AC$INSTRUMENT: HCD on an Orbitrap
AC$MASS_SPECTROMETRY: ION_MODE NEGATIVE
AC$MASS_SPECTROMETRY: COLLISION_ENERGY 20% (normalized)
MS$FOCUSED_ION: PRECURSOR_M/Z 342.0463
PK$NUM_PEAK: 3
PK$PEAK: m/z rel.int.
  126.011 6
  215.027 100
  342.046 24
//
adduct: [M-H]-
formula: C17H14ClN3OS
groups: amide, thioether, benzene ring, imidazole, aryl chloride
smiles: O=C(CSc1ncc(-c2ccccc2)[nH]1)Nc1cccc(Cl)c1
